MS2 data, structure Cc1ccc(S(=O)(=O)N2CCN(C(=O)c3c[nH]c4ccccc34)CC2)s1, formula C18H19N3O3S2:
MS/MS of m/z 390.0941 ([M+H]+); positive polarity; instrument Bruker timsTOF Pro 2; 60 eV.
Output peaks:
(144.045, 999) [C9H6NO+];(116.050, 388) [C8H6N+];(89.039, 77);(85.076, 22) [C4H9N2+]
CCS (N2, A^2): 190.2
